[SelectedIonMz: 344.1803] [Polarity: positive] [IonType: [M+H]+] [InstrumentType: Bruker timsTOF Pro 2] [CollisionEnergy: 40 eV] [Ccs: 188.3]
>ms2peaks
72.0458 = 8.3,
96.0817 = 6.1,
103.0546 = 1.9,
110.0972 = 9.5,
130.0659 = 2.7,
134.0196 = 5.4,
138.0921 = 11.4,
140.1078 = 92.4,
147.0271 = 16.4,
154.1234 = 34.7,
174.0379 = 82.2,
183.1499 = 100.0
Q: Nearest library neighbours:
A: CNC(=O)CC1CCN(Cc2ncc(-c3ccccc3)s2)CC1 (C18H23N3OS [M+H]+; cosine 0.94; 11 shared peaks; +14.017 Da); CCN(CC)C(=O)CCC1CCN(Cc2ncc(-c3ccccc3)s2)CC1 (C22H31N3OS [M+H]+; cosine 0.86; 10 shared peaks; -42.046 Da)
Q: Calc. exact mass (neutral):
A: 343.1718
Q: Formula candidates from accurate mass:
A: C15H28ClF2NO3 (+1.3 ppm), C9H26FN9S2 (-1.9 ppm), C19H25N3OS (+3.5 ppm), C16H29N3OS2 (-6.4 ppm), C14H25F4N3S (+7.3 ppm); 43 CHNOPSFCl formulas within 10 ppm
Q: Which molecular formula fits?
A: C19H25N3OS
Q: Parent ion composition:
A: C19H26N3OS+
Q: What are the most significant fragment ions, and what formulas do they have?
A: 183.1499 C10H19N2O+, 174.0379 C10H8NS+, 154.1234 C9H16NO+, 140.1078 C8H14NO+, 138.0921 C8H12NO+
Q: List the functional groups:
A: amide; tertiary amine; benzene ring; piperidine; thiazole
Q: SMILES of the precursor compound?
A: CN(C)C(=O)CC1CCN(Cc2ncc(-c3ccccc3)s2)CC1
